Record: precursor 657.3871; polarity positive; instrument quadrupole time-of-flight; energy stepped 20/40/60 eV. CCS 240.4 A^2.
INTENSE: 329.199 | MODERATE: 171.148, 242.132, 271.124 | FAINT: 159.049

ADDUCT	[2M+H]+
FORMULA	C18H24N4O2
SMILES	CCCNC(=O)C1CCCN(C(=O)Cc2ccc3cn[nH]c3c2)C1
